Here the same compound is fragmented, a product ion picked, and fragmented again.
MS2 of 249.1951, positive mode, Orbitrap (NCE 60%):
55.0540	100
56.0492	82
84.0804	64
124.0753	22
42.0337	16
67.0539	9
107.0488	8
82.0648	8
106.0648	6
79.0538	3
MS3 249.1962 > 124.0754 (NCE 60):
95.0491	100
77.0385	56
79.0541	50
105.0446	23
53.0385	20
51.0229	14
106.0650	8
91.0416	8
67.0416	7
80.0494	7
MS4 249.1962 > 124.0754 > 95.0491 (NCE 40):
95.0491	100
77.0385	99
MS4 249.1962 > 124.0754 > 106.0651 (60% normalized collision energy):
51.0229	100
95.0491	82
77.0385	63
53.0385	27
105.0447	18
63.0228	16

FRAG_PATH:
C15H25N2O+ -(C8H15N)-> C7H10NO+ -(CH3N)-> C6H7O+
C15H25N2O+ -(C8H15N)-> C7H10NO+ -(H2O)-> C7H8N+
How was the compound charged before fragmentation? [M+H]+. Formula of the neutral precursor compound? C15H24N2O. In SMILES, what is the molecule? Cc1cc(N)c(OC(C)C)cc1C1CCNCC1.
